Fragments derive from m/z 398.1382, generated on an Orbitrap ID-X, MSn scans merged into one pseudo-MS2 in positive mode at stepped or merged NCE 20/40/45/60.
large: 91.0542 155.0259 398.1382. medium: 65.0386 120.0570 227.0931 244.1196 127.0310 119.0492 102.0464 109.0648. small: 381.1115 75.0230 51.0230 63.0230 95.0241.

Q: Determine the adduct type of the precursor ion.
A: [M+H]+
Q: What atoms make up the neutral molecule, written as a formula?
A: C20H20ClN5O2
Q: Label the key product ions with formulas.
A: 244.1196 C12H14N5O+, 227.0931 C12H11N4O+, 155.0259 C8H8ClO+, 127.0310 C7H8Cl+, 119.0492 C8H7O+, 102.0464 C8H6+, 91.0542 C7H7+, 65.0386 C5H5+
Q: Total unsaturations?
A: 13
Q: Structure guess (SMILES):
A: c1ccc(CNc2nc(NCCc3ccc(O)c(Cl)c3)ncc2C(N)=O)cc1
